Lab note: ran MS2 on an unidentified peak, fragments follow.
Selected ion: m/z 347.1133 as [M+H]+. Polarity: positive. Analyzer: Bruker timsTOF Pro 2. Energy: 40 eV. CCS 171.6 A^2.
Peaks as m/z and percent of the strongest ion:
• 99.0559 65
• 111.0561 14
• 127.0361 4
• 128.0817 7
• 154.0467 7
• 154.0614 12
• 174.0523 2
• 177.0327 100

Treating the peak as [M+H]+ leaves a neutral of 347.1133 - 1.0073 = 346.1060 Da.
Against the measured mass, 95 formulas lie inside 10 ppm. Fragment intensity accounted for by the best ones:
C11H18N6O5S +0.2 ppm, 100%
C14H15ClN8O +0.8 ppm, 100%
C19H14N4O3 -1.6 ppm, 100%
C14H14F4N4O2 +2.1 ppm, 100%
Spectrum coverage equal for C14H14F4N4O2 and C19H14N4O3. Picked C14H14F4N4O2, +2.1 ppm, RDBE 8.
Here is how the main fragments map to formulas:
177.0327 C8H5F4+, loss of C6H10N4O2
154.0614 C6H8N3O2+, loss of C8H7F4N
154.0467 C8H6F2N+, loss of C6H9F2N3O2
128.0817 C5H10N3O+, loss of C9H5F4NO
99.0559 C4H7N2O+, loss of C10H8F4N2O
The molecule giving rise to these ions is Cc1noc(CCNC(=O)NCc2ccc(F)cc2C(F)(F)F)n1 (C14H14F4N4O2).
